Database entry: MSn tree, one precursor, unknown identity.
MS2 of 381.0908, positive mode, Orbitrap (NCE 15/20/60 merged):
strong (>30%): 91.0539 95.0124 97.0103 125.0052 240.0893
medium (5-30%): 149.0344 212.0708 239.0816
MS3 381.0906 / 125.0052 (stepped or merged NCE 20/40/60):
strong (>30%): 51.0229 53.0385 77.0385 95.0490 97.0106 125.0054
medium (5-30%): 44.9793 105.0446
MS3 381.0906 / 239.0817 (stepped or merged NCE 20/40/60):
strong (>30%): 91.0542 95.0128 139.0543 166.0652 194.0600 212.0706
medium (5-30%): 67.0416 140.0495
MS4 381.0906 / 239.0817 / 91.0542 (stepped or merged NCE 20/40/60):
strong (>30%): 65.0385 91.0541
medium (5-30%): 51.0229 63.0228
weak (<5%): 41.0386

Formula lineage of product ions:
C20H17N2O4S+, minus C14H12N2O3 gives C6H5OS+
C20H17N2O4S+, minus C6H6O2S gives C14H11N2O2+, minus C7H4N2O2 gives C7H7+
adduct	[M+H]+
formula	C20H16N2O4S
smiles	O=S(=O)(c1ccccc1)c1nc(-c2ccco2)oc1NCc1ccccc1
name	4-(benzenesulfonyl)-N-benzyl-2-(furan-2-yl)-1,3-oxazol-5-amine
